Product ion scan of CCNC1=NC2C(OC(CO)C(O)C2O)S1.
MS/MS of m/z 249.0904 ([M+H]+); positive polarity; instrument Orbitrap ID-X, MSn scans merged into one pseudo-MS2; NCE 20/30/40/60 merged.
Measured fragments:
56.0495(10) "C3H6N+"
58.9950(21) "C2H3S+"
59.9903(9) "CH2NS+"
74.0059(15) "C2H4NS+"
84.0444(13)
88.0216(7) "C3H6NS+"
101.0168(35) "C3H5N2S+"
114.0246(15) "C4H6N2S+"
115.0325(8) "C4H7N2S+"
129.0481(17) "C5H9N2S+"
143.0638(10) "C6H11N2S+"
144.0656(18) "C6H10NO3+"
157.0431(99) "C6H9N2OS+"
171.0588(100) "C7H11N2OS+"
231.0801(36) "C9H15N2O3S+"
249.0906(77) "C9H17N2O4S+"
